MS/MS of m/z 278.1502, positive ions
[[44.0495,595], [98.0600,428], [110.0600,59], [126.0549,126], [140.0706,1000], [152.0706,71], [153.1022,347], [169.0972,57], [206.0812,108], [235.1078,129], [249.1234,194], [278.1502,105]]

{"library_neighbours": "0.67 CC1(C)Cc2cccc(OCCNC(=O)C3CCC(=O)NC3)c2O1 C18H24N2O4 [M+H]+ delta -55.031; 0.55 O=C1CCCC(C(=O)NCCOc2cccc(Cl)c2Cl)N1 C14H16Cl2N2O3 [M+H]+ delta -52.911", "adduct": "[M+H]+", "formula": "C14H19N3O3", "fragments": "153.1022 C8H13N2O+, 98.0600 C5H8NO+, 44.0495 C2H6N+", "groups": "amide; lactam; primary amine; benzene ring", "smiles": "NCCOc1ccc(NC(=O)C2CCC(=O)NC2)cc1", "instrument": "Orbitrap ID-X", "collision_energy": "30% (normalized)"}
